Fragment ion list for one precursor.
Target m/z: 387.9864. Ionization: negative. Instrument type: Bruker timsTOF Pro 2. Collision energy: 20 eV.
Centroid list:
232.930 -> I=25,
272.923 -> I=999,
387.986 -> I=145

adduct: [M-H]-
formula: C14H16BrNO5S
smiles: O=C(O)C1CCCN1C(=O)CS(=O)(=O)Cc1cccc(Br)c1
name: 1-{2-[(3-bromophenyl)methanesulfonyl]acetyl}pyrrolidine-2-carboxylic acid
